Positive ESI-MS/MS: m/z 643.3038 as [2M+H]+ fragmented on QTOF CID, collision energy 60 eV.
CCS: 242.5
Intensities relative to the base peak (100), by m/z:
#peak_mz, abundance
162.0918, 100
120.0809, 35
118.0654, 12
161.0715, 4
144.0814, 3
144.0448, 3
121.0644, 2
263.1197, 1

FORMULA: C19H19N3O2
FRAGMENTS: 162.0918 C10H12NO+; 120.0809 C8H10N+; 118.0654 C8H8N+
SMILES: CC(=O)Nc1cccc(C(C)NC(=O)c2cc3ccccc3[nH]2)c1
